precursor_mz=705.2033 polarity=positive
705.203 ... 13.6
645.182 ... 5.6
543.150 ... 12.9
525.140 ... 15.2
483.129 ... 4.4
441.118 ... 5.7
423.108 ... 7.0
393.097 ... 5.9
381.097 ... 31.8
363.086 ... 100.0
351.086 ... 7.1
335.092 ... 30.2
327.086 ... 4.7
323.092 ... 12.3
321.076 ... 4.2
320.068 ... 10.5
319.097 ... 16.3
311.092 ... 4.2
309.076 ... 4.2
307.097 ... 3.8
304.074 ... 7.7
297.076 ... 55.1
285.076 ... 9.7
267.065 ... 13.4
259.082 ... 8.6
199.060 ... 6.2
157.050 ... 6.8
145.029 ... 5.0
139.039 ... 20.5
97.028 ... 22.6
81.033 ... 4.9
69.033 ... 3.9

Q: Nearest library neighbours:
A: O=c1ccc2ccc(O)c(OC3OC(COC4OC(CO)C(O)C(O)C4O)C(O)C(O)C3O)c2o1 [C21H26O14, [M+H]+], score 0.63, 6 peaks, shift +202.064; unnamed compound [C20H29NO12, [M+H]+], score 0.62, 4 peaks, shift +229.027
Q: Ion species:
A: [M+H]+
Q: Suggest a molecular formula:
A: C33H36O17
Q: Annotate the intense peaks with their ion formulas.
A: 381.097 C21H17O7+, 363.086 C21H15O6+, 335.092 C20H15O5+, 297.076 C17H13O5+, 97.028 C5H5O2+
Q: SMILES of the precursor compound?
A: c1(-c2cc(=O)c3c(OC)c(C4OCC(OC(C)=O)C(OC(C)=O)C4OC(C)=O)c(O)cc3o2)ccc(OC2OC(CO)C(O)C(O)C2O)cc1
Q: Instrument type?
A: Orbitrap ID-X
Q: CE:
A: NCE 20/30/60 merged
